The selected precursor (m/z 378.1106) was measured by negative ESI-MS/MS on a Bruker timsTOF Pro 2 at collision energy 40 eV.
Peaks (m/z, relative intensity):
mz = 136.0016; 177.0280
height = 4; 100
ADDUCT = [M-H]-
NEUTRAL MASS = 379.1177
CANDIDATE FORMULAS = C14H23Cl2N5O3 (+0.2 ppm), C15H20F3N3O3S (+0.3 ppm), C26H15F2N (+1.6 ppm), C15H18ClN7O3 (+5.0 ppm), C15H26ClN3O2S2 (+6.3 ppm); 126 CHNOPSFCl formulas within 10 ppm
FORMULA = C15H20F3N3O3S
FRAGMENTS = 177.0280 C6H4F3N2O-
GROUPS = amide; pyrimidine; trifluoromethyl
SMILES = CC1CCC(NC(=O)CS(=O)Cc2nc(O)cc(C(F)(F)F)n2)CC1
